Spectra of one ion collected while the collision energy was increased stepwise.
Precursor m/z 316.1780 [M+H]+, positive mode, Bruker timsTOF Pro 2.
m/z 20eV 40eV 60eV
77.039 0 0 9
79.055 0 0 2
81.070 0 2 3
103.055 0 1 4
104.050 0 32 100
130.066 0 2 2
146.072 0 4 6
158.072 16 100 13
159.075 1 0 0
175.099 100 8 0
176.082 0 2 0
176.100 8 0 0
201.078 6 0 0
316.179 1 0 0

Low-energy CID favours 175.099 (C9H11N4+), whereas high-energy CID favours 104.050 (C7H6N+).
Formula	C16H21N5O2
Smiles	O=C(NCc1nc(-c2ccccc2)n[nH]1)NC1CCC(O)CC1
Name	1-(4-hydroxycyclohexyl)-3-[(3-phenyl-1H-1,2,4-triazol-5-yl)methyl]urea
